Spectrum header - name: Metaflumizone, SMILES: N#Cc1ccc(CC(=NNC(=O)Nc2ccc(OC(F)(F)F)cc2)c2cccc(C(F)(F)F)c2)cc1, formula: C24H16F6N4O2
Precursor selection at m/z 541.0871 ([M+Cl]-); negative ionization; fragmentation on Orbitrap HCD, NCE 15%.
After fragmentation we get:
302.090 [100]
328.069 [12]
505.109 [97] [C24H15F6N4O2-]
